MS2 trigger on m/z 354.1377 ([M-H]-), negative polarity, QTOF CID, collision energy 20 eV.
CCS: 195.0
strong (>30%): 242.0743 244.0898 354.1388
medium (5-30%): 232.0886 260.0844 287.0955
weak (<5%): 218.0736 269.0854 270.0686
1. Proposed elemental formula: C18H18FN5O2
2. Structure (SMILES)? Cc1nn(-c2ccc(F)cc2)c(C)c1C(=O)NCc1nc(C2CC2)no1
